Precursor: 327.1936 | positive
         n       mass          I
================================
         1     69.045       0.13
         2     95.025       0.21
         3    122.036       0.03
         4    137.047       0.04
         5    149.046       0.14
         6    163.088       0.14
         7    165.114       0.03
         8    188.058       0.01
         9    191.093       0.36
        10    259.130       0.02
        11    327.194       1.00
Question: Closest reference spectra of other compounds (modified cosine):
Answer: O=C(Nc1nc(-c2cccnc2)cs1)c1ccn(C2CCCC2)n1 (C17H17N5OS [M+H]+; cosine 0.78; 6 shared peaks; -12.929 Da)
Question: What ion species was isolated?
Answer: [M+H]+
Question: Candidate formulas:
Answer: C14H31FN2OS2 (+0.4 ppm), C17H22N6O (+2.5 ppm), C12H28FN4O3P (-6.1 ppm), C15H32Cl2N2O (-8.7 ppm); 33 CHNOPSFCl formulas within 10 ppm
Question: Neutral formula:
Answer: C17H22N6O
Question: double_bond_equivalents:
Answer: 10
Question: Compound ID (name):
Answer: 1-cyclopentyl-N-[4-(pyrrolidin-1-yl)pyrimidin-5-yl]-1H-pyrazole-3-carboxamide
Question: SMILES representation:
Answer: O=C(Nc1cncnc1N1CCCC1)c1ccn(C2CCCC2)n1
Question: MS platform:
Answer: Bruker timsTOF Pro 2
Question: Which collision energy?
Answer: 20/40/60 eV combined
Question: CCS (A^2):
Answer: 181.4
